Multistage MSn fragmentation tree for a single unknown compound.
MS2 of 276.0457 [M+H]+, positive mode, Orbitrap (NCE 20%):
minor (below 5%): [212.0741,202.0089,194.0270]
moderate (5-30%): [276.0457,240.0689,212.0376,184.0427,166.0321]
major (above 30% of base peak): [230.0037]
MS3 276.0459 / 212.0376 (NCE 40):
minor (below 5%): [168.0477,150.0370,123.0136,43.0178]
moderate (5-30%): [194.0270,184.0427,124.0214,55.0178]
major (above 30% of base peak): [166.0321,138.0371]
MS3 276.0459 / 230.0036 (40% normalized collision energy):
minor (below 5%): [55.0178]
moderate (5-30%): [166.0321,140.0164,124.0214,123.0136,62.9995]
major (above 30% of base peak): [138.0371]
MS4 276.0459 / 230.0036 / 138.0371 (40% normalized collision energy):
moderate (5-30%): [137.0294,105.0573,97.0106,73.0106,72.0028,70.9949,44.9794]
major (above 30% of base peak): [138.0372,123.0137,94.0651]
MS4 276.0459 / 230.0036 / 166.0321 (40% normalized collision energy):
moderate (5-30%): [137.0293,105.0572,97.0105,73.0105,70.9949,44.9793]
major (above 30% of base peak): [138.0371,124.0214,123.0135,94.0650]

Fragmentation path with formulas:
C11H15ClNO3S+, minus C2H5Cl gives C9H10NO3S+
C11H15ClNO3S+, minus C2H6O gives C9H9ClNO2S+, minus C2HClO2 gives C7H8NS+
C11H15ClNO3S+, minus C2H6O gives C9H9ClNO2S+, minus CHClO gives C8H8NOS+
formula: C11H14ClNO3S
smiles: CCOC(=O)C(=C(O)C(C)Cl)c1nc(C)cs1
